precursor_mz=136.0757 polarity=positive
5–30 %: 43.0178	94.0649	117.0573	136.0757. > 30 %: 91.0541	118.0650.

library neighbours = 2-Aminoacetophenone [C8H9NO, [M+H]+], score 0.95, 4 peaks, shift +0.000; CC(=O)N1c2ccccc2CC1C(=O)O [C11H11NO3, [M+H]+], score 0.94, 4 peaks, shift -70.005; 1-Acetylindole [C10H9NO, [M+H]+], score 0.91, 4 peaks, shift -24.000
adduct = [M+H]+
formula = C8H9NO
precursor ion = C8H10NO+
fragments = 118.0650 C8H8N+; 117.0573 C8H7N+; 94.0649 C6H8N+; 91.0541 C7H7+; 43.0178 C2H3O+
class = Organooxygen compounds / Carbonyl compounds
groups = ketone, aniline nitrogen, benzene ring
name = 2'-Aminoacetophenone
smiles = CC(=O)c1ccccc1N
reported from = Vitis vinifera, Castanopsis cuspidata
instrument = Orbitrap ID-X
collision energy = NCE 30%
